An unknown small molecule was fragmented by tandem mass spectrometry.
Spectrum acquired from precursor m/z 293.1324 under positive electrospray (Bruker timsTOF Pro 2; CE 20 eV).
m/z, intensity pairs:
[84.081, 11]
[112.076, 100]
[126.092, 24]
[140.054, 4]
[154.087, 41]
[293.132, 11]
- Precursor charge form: [M+H]+
- Exact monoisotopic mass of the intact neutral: 292.1245
- Looking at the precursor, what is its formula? C15H21N2O2S+
- Major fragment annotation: 154.087 C8H12NO2+, 140.054 C7H10NS+, 126.092 C7H12NO+, 112.076 C6H10NO+, 84.081 C5H10N+
- Calculated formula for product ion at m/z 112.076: C6H10NO+
- What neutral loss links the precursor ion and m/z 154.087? C7H9NS
- Marker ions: 84.081 = tetrahydropyridinium (piperidine type)
- Proposed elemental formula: C15H20N2O2S
- What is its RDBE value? 7
- What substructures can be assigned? amide; thioether; benzene ring; piperidine
- What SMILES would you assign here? C1CC(C(=O)Nc2ccccc2SC)CCN1C(C)=O
